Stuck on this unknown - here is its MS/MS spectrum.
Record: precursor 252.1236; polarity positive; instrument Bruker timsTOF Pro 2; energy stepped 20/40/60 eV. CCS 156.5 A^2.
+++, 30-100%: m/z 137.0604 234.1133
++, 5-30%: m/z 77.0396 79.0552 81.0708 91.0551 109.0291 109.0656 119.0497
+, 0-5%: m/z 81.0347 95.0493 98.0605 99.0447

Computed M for [M+H]+: 252.1236 - 1.0073 = 251.1163
Tolerance 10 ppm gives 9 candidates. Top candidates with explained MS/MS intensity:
C13H17NO4 +2.3 ppm, 88%
C11H19F2NOS +3.1 ppm, 29%
C7H18N5O3P +6.4 ppm, 88%
Parsimony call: C13H17NO4 (+2.3 ppm, RDBE 6) beats C7H18N5O3P, which covers the fragments equally but needs more heteroatom kinds.
Explained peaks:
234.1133 C13H16NO3+, loss of water (H2O)
137.0604 C8H9O2+, loss of C5H9NO2
109.0656 C7H9O+, loss of C6H9NO3
109.0291 C6H5O2+, loss of C7H13NO2
91.0551 C7H7+, loss of C6H11NO4
81.0708 C6H9+, loss of C7H9NO4
79.0552 C6H7+, loss of C7H11NO4
The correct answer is (1s,3s)-3-[3-(propan-2-yl)furan-2-amido]cyclobutane-1-carboxylic acid, C13H17NO4, SMILES CC(C)c1ccoc1C(=O)NC1CC(C(=O)O)C1.
FYI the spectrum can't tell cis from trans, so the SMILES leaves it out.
